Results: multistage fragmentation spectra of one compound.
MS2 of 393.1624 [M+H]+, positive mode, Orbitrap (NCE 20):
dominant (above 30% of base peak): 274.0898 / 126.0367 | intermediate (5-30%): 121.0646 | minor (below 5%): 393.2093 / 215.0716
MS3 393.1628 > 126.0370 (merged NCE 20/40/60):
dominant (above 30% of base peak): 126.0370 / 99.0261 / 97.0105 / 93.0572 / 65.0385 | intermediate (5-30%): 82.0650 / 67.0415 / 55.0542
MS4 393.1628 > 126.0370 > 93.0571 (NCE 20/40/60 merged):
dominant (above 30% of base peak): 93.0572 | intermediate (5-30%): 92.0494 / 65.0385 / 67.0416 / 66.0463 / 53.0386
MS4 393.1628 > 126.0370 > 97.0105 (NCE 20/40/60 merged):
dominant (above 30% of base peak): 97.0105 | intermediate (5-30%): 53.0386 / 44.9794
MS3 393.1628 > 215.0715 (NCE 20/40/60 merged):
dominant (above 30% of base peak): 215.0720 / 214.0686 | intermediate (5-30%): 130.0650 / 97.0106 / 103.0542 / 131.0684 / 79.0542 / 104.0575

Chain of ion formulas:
C23H25N2O2S+ -(C17H17NO2)-> C6H8NS+ -(HS)-> C6H7N+
C23H25N2O2S+ -(C17H17NO2)-> C6H8NS+ -(CH3N)-> C5H5S+
Suggest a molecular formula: C23H24N2O2S. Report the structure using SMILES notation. COc1ccc(CC(=O)NCC(c2cccs2)N2CCc3ccccc32)cc1.
